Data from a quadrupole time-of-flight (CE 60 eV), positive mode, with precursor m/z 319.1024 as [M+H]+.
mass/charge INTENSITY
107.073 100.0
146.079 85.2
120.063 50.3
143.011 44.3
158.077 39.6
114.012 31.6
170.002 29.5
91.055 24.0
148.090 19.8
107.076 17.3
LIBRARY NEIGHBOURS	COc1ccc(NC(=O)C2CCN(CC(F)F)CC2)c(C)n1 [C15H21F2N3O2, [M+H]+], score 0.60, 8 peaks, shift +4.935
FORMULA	C14H17ClF2N2O2
SMILES	O=C(Nc1cccc(Cl)c1O)C1CCN(CC(F)F)CC1
NAME	N-(3-chloro-2-hydroxyphenyl)-1-(2,2-difluoroethyl)piperidine-4-carboxamide
